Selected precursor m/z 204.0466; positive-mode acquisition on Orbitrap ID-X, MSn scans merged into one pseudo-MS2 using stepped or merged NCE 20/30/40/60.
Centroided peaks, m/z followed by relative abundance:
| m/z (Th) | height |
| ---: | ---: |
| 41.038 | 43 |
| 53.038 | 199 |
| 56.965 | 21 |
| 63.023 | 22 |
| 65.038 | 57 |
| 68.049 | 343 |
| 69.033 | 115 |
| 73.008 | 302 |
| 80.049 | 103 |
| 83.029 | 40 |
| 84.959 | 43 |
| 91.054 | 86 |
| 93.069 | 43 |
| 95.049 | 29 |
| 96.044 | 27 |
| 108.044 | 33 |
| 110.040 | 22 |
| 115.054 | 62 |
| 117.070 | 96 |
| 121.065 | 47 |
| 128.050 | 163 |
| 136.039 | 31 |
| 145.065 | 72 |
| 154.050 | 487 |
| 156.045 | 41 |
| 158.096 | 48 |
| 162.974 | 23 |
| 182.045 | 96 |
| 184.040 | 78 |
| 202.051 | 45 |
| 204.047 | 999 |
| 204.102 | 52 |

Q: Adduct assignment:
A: [M+H]+
Q: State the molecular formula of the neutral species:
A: C8H7F2NO3
Q: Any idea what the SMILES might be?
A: c1(C2CC2)nc(C(F)F)c(C(=O)O)o1
Q: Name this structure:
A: 2-cyclopropyl-4-(difluoromethyl)-1,3-oxazole-5-carboxylic acid
